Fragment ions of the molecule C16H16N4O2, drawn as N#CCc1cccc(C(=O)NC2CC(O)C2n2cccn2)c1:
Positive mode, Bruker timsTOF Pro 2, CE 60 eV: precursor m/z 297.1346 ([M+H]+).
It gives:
**s, over 30%** 116.0500, 89.0392
**m, 5 to 30%** 144.0458
**w, up to 5%** 144.0562, 90.0343
Ion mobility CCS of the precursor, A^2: 170.8
